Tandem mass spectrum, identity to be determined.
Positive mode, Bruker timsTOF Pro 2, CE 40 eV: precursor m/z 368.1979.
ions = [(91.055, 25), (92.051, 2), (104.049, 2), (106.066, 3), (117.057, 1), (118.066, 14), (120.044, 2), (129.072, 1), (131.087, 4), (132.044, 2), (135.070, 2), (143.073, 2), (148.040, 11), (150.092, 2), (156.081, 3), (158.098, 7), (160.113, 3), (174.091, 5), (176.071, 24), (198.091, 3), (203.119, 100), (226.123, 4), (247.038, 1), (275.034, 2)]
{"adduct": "[M+H]+", "formula": "C21H25N3O3", "smiles": "CCOc1ccccc1NC(=O)C(c1ccccc1)N1CC(C)(C(N)=O)C1"}
